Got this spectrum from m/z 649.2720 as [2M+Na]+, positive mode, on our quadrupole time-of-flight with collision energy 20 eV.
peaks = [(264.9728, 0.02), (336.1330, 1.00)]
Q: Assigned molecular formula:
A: C17H19N3O3
Q: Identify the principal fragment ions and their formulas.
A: 336.1330 C17H19N3NaO3+
